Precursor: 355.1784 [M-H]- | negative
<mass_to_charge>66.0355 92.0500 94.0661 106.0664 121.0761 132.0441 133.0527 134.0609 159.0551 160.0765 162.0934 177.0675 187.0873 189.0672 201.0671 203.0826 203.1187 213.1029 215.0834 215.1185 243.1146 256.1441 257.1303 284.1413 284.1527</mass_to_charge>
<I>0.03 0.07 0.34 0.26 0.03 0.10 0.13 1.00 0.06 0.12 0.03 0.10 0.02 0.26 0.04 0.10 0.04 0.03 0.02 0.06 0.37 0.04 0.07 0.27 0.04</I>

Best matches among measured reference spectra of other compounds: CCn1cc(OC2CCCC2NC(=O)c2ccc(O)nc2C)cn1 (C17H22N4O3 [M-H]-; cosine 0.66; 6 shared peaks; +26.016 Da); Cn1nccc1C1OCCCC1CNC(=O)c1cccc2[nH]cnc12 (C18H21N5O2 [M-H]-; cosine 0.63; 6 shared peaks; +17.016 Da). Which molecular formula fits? C19H24N4O3. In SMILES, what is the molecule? C1CCC(c2nnc(CC)o2)C(C)N1C(=O)c1cc(C2CC2)[nH]c(=O)c1. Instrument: Bruker timsTOF Pro 2. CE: 60 eV. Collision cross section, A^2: 191.3.
